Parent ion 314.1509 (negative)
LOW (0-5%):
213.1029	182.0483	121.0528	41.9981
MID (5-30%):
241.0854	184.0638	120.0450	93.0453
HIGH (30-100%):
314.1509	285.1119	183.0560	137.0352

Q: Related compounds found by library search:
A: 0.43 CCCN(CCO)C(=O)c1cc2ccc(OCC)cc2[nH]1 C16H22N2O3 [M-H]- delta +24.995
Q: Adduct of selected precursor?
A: [M-H]-
Q: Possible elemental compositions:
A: C15H23F2N3S (+0.3 ppm), C17H21N3O3 (-0.4 ppm), C9H23ClFN7O2 (-1.3 ppm), C12H22ClN7O (+2.3 ppm), C11H27Cl2N5O (-3.5 ppm); 16 CHNOPSFCl formulas within 5 ppm
Q: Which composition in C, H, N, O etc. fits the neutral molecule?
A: C17H21N3O3
Q: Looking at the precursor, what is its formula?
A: C17H20N3O3-
Q: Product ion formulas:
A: 285.1119 C15H15N3O3-, 184.0638 C11H8N2O-, 183.0560 C11H7N2O-, 120.0450 C7H6NO-, 93.0453 C5H5N2-, 41.9981 CNO-
Q: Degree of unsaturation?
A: 9
Q: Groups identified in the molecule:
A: amide, alcohol, aniline nitrogen, benzene ring, pyridine
Q: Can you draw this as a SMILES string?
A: CCOc1ccc(Nc2ncccc2C(=O)NCC(C)O)cc1
Q: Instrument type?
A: Orbitrap ID-X
Q: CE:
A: stepped or merged NCE 20/30/60
